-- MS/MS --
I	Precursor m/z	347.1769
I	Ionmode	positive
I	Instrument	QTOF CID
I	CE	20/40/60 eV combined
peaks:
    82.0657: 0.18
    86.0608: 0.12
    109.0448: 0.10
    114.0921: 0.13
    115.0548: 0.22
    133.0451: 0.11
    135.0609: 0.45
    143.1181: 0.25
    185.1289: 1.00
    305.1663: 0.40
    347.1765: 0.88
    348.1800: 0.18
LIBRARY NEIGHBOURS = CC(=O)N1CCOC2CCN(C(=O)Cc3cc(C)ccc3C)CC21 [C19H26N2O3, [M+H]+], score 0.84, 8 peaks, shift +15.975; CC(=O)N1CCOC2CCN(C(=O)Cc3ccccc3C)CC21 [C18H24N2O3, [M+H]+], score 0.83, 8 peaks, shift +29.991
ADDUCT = [M+H]+
FORMULA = C19H23FN2O3
PRECURSOR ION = C19H24FN2O3+
RDBE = 9
SMILES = CC(=O)N1CCOC2CCN(C(=O)CC=Cc3ccccc3F)CC21
